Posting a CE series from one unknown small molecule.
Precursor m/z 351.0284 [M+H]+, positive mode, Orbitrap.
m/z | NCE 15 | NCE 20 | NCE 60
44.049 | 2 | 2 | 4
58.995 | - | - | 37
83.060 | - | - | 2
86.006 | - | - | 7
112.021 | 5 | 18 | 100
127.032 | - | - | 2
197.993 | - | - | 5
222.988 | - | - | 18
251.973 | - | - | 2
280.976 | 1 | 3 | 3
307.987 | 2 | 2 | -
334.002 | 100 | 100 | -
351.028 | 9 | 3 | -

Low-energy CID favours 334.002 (C12H8ClF3N3OS+), whereas high-energy CID favours 112.021 (C5H6NS+).
Major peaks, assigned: 334.002 C12H8ClF3N3OS+; 222.988 C7H3ClF3N2O+; 112.021 C5H6NS+. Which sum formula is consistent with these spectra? C12H10ClF3N4OS. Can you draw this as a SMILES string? CC(N)c1ncc(C(=O)Nc2cc(C(F)(F)F)c(Cl)cn2)s1.
